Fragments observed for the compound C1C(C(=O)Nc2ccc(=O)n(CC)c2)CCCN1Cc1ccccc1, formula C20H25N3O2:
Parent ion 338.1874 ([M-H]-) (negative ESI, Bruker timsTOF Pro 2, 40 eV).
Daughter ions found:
m/z	Rel. Int.
338.189	0.54
310.157	0.44
309.148	0.08
246.125	0.04
218.093	0.40
191.082	0.09
163.052	0.07
137.072	0.29
135.020	1.00
109.041	0.09
108.033	0.40
107.025	0.02
Ion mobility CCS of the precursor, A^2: 195.8
